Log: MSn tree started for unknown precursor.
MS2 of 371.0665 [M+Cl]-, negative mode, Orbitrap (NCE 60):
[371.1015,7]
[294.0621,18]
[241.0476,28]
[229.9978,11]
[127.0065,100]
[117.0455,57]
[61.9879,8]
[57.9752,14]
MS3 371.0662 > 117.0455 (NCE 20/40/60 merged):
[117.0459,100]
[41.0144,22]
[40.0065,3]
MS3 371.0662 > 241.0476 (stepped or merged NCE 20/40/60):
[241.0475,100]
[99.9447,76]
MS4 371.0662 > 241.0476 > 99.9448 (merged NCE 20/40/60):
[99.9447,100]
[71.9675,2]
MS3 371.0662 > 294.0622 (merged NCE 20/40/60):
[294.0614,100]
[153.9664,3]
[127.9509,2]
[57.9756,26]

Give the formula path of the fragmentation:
C13H16Cl2F3N4O- -(C2H4ClN)-> C11H12ClF3N3O-
Neutral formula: C13H16ClF3N4O
Structural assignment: C(N1CCC(CNC(=O)Nc2cncc(Cl)c2)C1)C(F)(F)F
